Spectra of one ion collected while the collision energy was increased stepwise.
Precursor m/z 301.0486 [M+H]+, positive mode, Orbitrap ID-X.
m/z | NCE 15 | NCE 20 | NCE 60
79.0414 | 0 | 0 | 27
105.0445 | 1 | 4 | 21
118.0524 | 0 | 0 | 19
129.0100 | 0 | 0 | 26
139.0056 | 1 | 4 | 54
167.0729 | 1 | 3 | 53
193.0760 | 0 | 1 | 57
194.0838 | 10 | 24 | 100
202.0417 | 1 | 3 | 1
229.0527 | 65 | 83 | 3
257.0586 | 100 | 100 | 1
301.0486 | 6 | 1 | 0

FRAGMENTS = 257.0586 C13H10ClN4+, 79.0414 C5H5N+
FORMULA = C14H9ClN4O2
SMILES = Clc1ccc(-n2nnc(C(=O)O)c2-c2ccncc2)cc1
